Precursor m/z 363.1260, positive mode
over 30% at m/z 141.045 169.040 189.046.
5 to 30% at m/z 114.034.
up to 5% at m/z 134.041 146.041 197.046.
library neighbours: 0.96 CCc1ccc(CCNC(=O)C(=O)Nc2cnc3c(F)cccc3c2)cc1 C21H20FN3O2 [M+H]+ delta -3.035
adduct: [M+H]+
neutral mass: 362.1179
formula: C20H15FN4O2
fragments: 189.046 C10H6FN2O+, 169.040 C10H5N2O+, 141.045 C9H5N2+, 114.034 C8H4N+
smiles: N#Cc1ccc(CCNC(=O)C(=O)Nc2cnc3c(F)cccc3c2)cc1
instrument: Bruker timsTOF Pro 2
collision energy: 60 eV
ccs: 179.2
